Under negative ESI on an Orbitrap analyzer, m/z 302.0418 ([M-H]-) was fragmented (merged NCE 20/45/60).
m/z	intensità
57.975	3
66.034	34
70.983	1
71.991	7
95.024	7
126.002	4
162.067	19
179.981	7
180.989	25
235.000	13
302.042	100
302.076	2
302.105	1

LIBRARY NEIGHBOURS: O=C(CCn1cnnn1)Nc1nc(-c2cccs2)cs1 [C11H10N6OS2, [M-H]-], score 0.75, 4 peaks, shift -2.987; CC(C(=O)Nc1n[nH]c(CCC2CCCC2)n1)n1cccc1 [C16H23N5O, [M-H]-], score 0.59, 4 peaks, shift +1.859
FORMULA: C14H13N3OS2
FRAGMENTS: 235.000 C10H7N2OS2-, 180.989 C7H5N2S2-, 66.034 C4H4N-
GROUPS: amide; thiophene; thiazole
SMILES: O=C(CCn1cccc1)Nc1nc(-c2cccs2)cs1
